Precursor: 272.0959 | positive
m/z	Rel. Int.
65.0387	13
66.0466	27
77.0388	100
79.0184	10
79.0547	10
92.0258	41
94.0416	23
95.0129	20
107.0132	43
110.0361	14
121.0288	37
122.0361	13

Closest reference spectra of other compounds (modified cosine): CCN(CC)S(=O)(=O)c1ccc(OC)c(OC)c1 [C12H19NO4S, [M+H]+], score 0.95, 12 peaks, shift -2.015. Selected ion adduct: [M+H]+. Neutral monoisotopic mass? 271.0878. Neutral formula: C12H17NO4S. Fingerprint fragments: 77.0388 = phenyl. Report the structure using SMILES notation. COc1ccc(S(=O)(=O)N2CCCC2)cc1OC. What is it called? 1-(3,4-dimethoxybenzenesulfonyl)pyrrolidine. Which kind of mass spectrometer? Bruker timsTOF Pro 2. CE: 60 eV. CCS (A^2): 158.1.
